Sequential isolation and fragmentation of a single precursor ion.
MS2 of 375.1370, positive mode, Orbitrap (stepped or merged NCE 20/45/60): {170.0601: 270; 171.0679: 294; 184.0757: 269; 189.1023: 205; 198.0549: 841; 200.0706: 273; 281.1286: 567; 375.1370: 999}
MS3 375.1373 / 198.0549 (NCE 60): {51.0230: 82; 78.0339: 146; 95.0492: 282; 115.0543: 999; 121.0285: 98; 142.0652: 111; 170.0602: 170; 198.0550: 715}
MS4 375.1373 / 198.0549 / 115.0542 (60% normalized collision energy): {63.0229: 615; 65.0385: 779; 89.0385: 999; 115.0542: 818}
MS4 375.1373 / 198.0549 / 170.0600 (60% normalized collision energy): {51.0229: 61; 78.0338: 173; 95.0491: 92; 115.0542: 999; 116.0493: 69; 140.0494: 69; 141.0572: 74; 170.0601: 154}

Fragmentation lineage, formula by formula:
C19H23N2O4S+, minus C7H15NO2S gives C12H8NO2+, minus CO gives C11H8NO+
Question: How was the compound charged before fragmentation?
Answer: [M+H]+
Question: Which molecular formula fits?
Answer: C19H22N2O4S
Question: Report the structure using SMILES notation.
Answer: CCS(=O)(=O)C1CCN(C(=O)c2cnccc2Oc2ccccc2)CC1
